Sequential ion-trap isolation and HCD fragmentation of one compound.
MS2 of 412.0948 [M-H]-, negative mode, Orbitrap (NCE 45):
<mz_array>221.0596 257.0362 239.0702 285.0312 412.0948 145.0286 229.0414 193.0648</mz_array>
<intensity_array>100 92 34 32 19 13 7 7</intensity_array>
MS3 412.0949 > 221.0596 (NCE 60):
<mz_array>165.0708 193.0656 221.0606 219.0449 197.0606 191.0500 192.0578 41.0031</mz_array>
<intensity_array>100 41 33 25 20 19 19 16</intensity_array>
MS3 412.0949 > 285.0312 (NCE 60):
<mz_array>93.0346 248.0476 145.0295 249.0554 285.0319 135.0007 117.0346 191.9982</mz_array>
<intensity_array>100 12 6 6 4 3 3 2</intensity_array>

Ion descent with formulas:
C22H19ClNO5- -(C6H9NO2)-> C16H10ClO3-
formula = C22H20ClNO5
smiles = c1cc(O)ccc1C1C(=C(O)c2ccc(Cl)cc2)C(=O)C(=O)N1CC1CCCO1
